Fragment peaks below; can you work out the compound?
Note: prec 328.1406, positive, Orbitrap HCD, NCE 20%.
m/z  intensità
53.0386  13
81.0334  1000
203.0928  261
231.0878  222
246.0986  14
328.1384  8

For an [M+H]+ ion, the uncharged species has mass 328.1406 - 1.0073 = 327.1333 Da.
We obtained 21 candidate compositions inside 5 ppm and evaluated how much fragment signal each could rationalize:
C8H19ClFN9O2 -0.3 ppm, 100%
C16H17N5O3 +0.6 ppm, 100%
C16H25NO2S2 +2.0 ppm, 100%
C11H18ClN9O +3.2 ppm, 100%
C10H18N9O2P +3.7 ppm, 100%
Tied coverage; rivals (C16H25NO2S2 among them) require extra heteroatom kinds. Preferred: C16H17N5O3, +0.6 ppm, RDBE 11.
Working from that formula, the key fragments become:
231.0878 C11H11N4O2+, loss of C5H7NO
203.0928 C10H11N4O+, loss of C6H7NO2
81.0334 C5H5O+, loss of C11H13N5O2
Substructure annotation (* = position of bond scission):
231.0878 *C(=O)Cn1ncn2nc3c(c2c1=O)CCCC3
203.0928 *Cn1ncn2nc3c(c2c1=O)CCCC3
81.0334 *Cc1ccco1
Taken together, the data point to O=C(Cn1ncn2nc3c(c2c1=O)CCCC3)NCc1ccco1 (C16H17N5O3).
